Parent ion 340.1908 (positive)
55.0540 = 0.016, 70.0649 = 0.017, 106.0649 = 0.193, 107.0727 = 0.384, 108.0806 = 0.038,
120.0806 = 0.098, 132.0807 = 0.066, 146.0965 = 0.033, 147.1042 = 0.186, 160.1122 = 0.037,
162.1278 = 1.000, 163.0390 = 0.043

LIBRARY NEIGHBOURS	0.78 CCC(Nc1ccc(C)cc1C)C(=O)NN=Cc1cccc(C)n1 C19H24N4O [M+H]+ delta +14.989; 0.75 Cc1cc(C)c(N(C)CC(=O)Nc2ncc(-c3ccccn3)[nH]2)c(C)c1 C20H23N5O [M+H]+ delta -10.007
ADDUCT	[M+H]+
NEUTRAL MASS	339.1834
FORMULA	C21H25NO3
FRAGMENTS	162.1278 C11H16N+; 107.0727 C7H9N+; 106.0649 C7H8N+
SMILES	COC(=O)c1ccc(C(=O)CC(Nc2ccc(C)cc2)C(C)C)cc1
INSTRUMENT	Orbitrap ID-X
COLLISION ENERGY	60% (normalized)
